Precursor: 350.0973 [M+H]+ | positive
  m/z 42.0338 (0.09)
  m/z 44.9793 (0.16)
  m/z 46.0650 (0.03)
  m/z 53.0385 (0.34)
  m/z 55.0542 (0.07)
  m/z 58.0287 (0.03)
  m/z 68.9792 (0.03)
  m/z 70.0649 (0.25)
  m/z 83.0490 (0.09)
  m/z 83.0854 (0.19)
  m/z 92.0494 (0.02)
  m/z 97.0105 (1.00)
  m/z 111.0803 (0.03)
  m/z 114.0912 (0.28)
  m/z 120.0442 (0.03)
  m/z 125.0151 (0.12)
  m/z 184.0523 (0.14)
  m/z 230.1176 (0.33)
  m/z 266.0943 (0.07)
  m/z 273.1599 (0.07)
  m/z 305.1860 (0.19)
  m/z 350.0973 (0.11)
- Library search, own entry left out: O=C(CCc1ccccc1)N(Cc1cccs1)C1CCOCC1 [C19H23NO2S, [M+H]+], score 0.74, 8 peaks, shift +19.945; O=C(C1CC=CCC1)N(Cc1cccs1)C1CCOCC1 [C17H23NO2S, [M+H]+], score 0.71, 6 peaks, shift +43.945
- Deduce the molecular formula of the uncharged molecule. C18H20ClNO2S
- Major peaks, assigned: 230.1176 C14H16NO2+; 97.0105 C5H5S+; 53.0385 C4H5+
- Identify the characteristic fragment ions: 125.0151 = chlorobenzyl
- Structural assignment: O=C(Cc1ccccc1Cl)N(Cc1cccs1)C1CCOCC1
- Which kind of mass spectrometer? Orbitrap ID-X, MSn scans merged into one pseudo-MS2
- CE: NCE 15/20/40/60 merged
